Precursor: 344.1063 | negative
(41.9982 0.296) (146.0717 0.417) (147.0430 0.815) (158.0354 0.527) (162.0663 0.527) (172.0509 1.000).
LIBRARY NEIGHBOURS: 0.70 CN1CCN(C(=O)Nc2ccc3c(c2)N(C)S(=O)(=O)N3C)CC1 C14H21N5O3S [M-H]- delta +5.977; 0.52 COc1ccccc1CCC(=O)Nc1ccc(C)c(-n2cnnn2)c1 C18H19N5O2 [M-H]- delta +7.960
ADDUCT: [M-H]-
CANDIDATE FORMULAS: C15H21FNO5P (-1.6 ppm), C17H22ClF2NS (+1.8 ppm), C17H19N3O3S (-3.3 ppm), C11H18F3N3O6 (-3.5 ppm), C14H20ClF4NO2 (+4.9 ppm); 36 CHNOPSFCl formulas within 5 ppm
FORMULA: C17H19N3O3S
PRECURSOR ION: C17H18N3O3S-
FRAGMENTS: 146.0717 C8H8N3-; 41.9982 CNO-
DIAGNOSTIC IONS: 41.9982 = cyanate
GROUPS: amide; aniline nitrogen; sulfonamide; benzene ring
SMILES: CC(C(=O)Nc1ccc2c(c1)N(C)S(=O)(=O)N2C)c1ccccc1
INSTRUMENT: Orbitrap ID-X
COLLISION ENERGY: NCE 60
